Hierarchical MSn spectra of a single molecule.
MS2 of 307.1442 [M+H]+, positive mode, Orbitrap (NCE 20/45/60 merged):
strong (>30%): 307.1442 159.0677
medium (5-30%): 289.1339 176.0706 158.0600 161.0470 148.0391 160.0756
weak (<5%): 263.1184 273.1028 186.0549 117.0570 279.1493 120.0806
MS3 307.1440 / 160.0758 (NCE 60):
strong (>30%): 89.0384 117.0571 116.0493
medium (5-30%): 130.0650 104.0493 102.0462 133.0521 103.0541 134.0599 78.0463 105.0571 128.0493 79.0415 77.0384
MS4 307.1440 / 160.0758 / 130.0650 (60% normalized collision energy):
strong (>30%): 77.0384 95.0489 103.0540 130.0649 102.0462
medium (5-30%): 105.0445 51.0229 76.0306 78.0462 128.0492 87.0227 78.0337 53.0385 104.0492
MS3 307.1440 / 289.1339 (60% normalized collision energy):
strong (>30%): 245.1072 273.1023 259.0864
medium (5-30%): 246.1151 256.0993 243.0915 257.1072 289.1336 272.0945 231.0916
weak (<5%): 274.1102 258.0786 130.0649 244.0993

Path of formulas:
C19H19N2O2+, minus C9H9NO gives C10H10NO+, minus CH2O gives C9H8N+
C19H19N2O2+, minus H2O gives C19H17N2O+
1. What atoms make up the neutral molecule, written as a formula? C19H18N2O2
2. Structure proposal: CCc1ccccc1NC(=O)c1ccnc2ccc(OC)cc12
